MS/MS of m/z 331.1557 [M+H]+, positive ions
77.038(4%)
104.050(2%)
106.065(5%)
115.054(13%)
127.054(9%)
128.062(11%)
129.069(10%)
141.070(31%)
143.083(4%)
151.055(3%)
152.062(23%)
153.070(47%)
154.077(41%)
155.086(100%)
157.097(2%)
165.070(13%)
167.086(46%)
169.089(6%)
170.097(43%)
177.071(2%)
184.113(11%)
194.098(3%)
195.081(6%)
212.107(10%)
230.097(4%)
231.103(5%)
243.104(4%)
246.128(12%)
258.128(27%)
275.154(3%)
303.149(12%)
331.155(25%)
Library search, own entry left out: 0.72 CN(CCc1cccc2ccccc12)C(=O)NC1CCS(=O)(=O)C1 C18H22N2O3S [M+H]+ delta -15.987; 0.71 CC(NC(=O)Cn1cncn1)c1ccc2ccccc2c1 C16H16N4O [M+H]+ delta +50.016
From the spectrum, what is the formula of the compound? C20H18N4O
Main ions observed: 184.113 C13H14N+, 170.097 C12H12N+, 155.086 C12H11+, 154.077 C12H10+, 153.070 C12H9+, 152.062 C12H8+, 141.070 C11H9+, 128.062 C10H8+
Best-matching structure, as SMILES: c12ccccc1cccc2CCNC(=O)Cn1nnc2ccccc21
Best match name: 2-(1H-1,2,3-benzotriazol-1-yl)-N-[2-(naphthalen-1-yl)ethyl]acetamide
Which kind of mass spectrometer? Bruker timsTOF Pro 2
Which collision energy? stepped 20/40/60 eV
CCS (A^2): 171.9
